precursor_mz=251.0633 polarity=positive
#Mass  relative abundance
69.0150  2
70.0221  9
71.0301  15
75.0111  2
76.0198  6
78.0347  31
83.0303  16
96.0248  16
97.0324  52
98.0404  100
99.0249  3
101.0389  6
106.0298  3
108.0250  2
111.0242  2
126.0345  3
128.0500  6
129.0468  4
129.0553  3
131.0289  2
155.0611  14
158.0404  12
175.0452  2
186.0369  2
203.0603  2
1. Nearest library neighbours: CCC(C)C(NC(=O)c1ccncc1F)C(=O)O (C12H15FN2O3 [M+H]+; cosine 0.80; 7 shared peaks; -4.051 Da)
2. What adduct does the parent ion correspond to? [M+H]+
3. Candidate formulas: C12H8F2N2O2 (+2.6 ppm), C10H13F2O3P (-4.1 ppm), C9H12ClF5 (+5.0 ppm), C12H11FN2OS (-6.4 ppm), C6H11ClN6O3 (-8.4 ppm); 23 CHNOPSFCl formulas within 10 ppm
4. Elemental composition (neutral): C12H8F2N2O2
5. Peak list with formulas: 98.0404 C5H5FN+; 97.0324 C5H4FN+; 96.0248 C5H3FN+
6. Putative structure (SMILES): O=C(Nc1cc(O)cc(F)c1)c1ccncc1F
7. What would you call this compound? 3-fluoro-N-(3-fluoro-5-hydroxyphenyl)pyridine-4-carboxamide
8. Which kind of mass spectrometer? Bruker timsTOF Pro 2
9. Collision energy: 60 eV
10. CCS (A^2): 161.0
